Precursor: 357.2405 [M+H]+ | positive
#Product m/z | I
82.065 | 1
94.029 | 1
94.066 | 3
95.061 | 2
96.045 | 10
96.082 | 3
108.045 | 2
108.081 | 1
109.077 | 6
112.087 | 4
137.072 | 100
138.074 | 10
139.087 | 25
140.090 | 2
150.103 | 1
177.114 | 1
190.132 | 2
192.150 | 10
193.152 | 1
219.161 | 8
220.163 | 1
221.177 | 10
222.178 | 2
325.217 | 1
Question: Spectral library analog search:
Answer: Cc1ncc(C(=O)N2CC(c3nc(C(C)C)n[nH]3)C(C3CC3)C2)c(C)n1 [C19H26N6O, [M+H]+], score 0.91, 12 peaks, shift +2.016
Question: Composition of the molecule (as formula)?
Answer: C19H28N6O
Question: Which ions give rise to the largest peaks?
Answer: 221.177 C12H21N4+, 219.161 C12H19N4+, 192.150 C11H18N3+, 139.087 C7H11N2O+, 137.072 C7H9N2O+
Question: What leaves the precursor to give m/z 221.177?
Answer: C7H8N2O
Question: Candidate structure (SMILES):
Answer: COc1ncc(CN2CC(c3nc(C(C)C)n[nH]3)C(C3CC3)C2)c(C)n1
Question: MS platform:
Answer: Bruker timsTOF Pro 2
Question: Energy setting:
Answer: 40 eV
Question: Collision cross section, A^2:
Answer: 189.6
